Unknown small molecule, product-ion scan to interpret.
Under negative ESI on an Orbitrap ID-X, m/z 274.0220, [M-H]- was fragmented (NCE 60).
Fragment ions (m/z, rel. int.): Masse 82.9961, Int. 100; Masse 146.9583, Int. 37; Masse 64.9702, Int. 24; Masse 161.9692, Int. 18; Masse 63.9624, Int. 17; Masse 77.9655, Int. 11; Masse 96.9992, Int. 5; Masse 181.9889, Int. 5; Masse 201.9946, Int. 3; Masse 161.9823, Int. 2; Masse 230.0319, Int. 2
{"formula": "C10H13NO4S2", "smiles": "O=C(O)C1CCCN(S(=O)(=O)c2cccs2)C1"}
